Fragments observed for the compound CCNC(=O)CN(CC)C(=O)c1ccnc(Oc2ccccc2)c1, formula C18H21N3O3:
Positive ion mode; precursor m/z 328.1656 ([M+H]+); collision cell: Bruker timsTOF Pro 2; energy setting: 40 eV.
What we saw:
mz,intensity
115.0545,19
142.0656,55
170.0605,45
171.0675,23
172.0752,14
198.0552,100
199.0868,17
200.0942,17
